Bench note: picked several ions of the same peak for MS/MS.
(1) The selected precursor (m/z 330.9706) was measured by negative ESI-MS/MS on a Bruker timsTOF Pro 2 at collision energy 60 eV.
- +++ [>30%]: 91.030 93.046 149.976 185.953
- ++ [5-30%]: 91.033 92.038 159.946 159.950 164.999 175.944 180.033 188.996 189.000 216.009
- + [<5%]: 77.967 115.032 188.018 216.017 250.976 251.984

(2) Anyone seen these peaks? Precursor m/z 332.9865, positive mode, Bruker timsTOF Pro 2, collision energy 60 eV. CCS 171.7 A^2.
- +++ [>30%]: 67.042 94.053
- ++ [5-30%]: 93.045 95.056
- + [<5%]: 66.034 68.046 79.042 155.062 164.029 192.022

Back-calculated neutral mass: 331.9779 from 330.9706 as [M-H]-; 331.9792 from 332.9865 as [M+H]+.
Formula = C12H10Cl2N2O3S
Fragments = from the [M-H]- precursor, 115.032 C6H8Cl-; 93.046 C5H5N2-; 92.038 C5H4N2-; 91.030 C5H3N2-
Smiles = COc1c(S(=O)(=O)Nc2cccnc2)ccc(Cl)c1Cl
